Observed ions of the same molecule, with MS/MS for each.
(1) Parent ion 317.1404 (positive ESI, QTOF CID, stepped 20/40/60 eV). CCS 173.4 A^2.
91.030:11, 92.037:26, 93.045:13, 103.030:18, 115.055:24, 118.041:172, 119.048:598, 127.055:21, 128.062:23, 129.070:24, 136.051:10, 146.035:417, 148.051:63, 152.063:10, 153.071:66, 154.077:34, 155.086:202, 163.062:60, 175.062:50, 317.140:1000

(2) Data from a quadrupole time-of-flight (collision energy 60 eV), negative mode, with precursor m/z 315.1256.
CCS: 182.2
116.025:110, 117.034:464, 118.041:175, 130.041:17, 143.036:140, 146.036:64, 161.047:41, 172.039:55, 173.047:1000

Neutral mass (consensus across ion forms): 316.1331 from 317.1404 as [M+H]+, 316.1329 from 315.1256 as [M-H]-
{"formula": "C19H16N4O", "fragments": "from the [M-H]- precursor, 173.047 C8H5N4O-; 146.036 C7H4N3O-; 143.036 C7H3N4-; 118.041 C6H4N3-; 116.025 C6H2N3-", "smiles": "O=C(NCCc1cccc2ccccc12)c1cnc2[nH]cnc2c1"}
